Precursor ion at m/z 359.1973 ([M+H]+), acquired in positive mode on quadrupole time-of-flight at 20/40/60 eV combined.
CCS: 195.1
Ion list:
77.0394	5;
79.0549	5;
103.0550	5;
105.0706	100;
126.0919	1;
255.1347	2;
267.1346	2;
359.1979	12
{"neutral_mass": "358.1893", "precursor_ion": "C20H27N2O4+", "fragments": "105.0706 C8H9+, 103.0550 C8H7+, 79.0549 C6H7+, 77.0394 C6H5+", "diagnostic_ions": "77.0394 = phenyl", "formula": "C20H26N2O4", "rdbe": "9", "groups": "carboxylic acid, amide, lactam, benzene ring", "smiles": "Cc1ccc(CN2CC(C(=O)NC3CCC(C(=O)O)CC3)CC2=O)cc1"}
